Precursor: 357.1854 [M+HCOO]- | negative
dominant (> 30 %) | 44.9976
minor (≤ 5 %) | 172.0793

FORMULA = C16H28N2O2S
SMILES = O=C(CCSCCC(=O)NC1CCCC1)NC1CCCC1
INSTRUMENT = Orbitrap ID-X
COLLISION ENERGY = 60% (normalized)
